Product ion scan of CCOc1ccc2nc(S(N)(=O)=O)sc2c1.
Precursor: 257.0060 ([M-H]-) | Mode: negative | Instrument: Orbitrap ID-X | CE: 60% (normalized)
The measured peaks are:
154.9593 3
150.0015 4 C7H4NOS-
148.9933 93
138.9641 4
120.9986 100 C6H3NS-
90.0344 6
77.9650 29 NO2S-
57.9751 5
